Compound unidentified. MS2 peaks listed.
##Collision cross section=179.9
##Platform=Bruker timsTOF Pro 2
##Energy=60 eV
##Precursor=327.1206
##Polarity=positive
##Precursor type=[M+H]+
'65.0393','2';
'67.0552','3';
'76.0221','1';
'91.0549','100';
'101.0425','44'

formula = C15H22N2O2S2
groups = urea; thioether; benzene ring
smiles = O=C(NCCS(=O)Cc1ccccc1)NC1CCCSC1
